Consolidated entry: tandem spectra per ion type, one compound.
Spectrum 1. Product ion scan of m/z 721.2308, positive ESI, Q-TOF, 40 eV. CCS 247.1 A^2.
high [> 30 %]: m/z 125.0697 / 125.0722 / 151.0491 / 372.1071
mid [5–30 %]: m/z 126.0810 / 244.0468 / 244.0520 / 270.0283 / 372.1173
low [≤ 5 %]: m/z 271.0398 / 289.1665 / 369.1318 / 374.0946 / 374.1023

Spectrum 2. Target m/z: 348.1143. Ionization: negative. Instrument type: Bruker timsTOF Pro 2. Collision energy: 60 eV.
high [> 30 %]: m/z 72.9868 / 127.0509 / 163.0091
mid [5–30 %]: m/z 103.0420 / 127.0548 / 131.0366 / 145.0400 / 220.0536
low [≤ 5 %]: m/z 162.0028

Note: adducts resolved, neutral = 349.1208 from 721.2308 as [2M+Na]+; 349.1216 from 348.1143 as [M-H]-.
Question: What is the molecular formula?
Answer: C15H19N5O3S
Question: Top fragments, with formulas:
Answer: from the [M-H]- precursor, 220.0536 C10H10N3OS-; 127.0509 C5H7N2O2-
Question: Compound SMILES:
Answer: CCNC(=O)CNC(=O)Nc1nnc(Cc2cccc(OC)c2)s1
